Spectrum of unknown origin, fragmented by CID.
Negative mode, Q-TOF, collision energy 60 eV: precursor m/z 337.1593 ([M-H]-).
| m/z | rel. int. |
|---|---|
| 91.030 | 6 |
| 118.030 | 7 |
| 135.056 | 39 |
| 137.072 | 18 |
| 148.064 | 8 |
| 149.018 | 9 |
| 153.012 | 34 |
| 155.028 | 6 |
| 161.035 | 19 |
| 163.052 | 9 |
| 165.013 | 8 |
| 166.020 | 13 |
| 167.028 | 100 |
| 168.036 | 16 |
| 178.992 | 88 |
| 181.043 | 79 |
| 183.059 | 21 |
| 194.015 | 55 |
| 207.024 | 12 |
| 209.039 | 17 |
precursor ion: C17H25N2O3S-
formula: C17H26N2O3S
groups: ester, thioether, pyrimidine, long alkyl chain
smiles: C(CC(=O)OC1CCCCCCC1)c1c(C)nc(SC)[nH]c1=O
